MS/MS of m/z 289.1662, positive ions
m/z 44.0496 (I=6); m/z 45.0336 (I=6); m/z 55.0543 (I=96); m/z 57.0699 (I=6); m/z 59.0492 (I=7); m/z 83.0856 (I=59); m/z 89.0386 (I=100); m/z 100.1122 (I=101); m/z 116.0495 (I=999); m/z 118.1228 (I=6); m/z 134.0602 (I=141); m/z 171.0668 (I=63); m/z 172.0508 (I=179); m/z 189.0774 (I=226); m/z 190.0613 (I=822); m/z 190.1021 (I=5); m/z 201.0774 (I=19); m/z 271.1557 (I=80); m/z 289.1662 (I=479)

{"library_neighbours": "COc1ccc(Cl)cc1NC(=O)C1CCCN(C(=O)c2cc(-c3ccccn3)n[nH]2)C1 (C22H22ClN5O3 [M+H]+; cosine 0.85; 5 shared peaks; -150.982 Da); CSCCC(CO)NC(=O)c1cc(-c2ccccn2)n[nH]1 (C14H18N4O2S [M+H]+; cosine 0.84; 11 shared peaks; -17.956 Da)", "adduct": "[M+H]+", "candidate_formulas": "C15H20N4O2 (+1.0 ppm), C15H28OS2 (+2.7 ppm), C13H25N2O3P (-4.7 ppm); 9 CHNOPSFCl formulas within 5 ppm", "formula": "C15H20N4O2", "fragments": "271.1557 C15H19N4O+; 189.0774 C9H9N4O+; 172.0508 C9H6N3O+; 171.0668 C9H7N4+; 100.1122 C6H14N+; 83.0856 C6H11+; 55.0543 C4H7+", "smiles": "CCC(C)C(CO)NC(=O)c1cc(-c2ccccn2)n[nH]1", "instrument": "Orbitrap ID-X", "collision_energy": "merged NCE 20/30/60"}
